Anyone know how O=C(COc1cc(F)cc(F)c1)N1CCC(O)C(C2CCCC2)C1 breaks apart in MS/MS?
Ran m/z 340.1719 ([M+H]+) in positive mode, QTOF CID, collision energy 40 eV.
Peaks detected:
79.054 15 C6H7+
82.065 17 C5H8N+
83.073 12 C5H9N+
93.070 23 C7H9+
96.081 28 C6H10N+
107.086 12 C8H11+
112.076 11 C6H10NO+
113.020 19 C6H3F2+
115.036 41 C6H5F2+
124.076 14 C7H10NO+
125.084 11 C7H11NO+
143.031 100 C7H5F2O+
152.144 53 C10H18N+
164.108 14 C10H14NO+
164.144 22
294.167 13 C17H22F2NO+
Ion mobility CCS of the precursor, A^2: 180.9
